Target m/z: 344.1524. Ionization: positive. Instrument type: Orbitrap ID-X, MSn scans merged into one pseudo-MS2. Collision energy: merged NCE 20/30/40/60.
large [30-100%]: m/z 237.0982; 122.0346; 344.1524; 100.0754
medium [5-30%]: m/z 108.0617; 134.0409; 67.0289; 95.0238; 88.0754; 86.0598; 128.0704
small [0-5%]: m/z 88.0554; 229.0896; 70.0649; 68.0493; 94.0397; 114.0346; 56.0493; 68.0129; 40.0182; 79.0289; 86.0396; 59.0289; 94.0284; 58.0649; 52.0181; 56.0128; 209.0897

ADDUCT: [M+H]+
FORMULA: C14H19F2N5O3
SMILES: O=C(Cn1cc(NC(=O)N2CCC(F)(F)C2)cn1)N1CCOCC1
